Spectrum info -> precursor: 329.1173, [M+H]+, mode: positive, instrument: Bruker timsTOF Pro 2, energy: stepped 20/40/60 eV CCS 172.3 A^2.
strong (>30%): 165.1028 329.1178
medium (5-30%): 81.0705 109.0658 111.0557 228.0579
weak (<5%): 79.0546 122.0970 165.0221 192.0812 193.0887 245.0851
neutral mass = 328.1091
precursor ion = C17H18ClN4O+
formula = C17H17ClN4O
groups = aniline nitrogen, nitrile, benzene ring, pyrrolidine, aryl chloride
smiles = Cc1nnc(C23CCCC2CN(c2cccc(Cl)c2C#N)C3)o1
